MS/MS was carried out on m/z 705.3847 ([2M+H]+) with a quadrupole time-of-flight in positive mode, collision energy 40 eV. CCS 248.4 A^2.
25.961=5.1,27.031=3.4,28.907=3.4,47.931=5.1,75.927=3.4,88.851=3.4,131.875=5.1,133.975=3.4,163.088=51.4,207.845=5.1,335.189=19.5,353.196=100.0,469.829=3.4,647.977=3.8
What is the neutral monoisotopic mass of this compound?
352.1899
Which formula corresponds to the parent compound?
C20H24N4O2
Resolved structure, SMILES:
O=C(Cc1n[nH]c2c1CCCC2)NC1CCN(Cc2ccccc2)C1=O
